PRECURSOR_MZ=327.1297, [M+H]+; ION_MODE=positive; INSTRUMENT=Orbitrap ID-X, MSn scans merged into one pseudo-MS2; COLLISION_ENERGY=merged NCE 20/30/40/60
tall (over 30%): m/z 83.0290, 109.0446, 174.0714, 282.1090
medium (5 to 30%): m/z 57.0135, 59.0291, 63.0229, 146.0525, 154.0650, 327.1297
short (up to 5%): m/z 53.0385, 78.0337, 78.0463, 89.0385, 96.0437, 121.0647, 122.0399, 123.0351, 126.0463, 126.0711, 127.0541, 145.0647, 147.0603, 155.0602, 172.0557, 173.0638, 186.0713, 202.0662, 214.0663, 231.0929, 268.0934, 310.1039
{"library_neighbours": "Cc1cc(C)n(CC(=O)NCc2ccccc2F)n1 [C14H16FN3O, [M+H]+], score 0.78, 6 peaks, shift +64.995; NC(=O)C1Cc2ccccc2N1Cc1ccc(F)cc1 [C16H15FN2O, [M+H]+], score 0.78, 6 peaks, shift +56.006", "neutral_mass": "326.1231", "formula": "C19H16F2N2O", "diagnostic_ions": "109.0446 = fluorobenzyl", "smiles": "O=C(Cc1cccn1-c1ccc(F)cc1)NCc1ccc(F)cc1", "name": "2-[1-(4-FLUOROPHENYL)-1H-PYRROL-2-YL]-N-[(4-FLUOROPHENYL)METHYL]ACETAMIDE"}
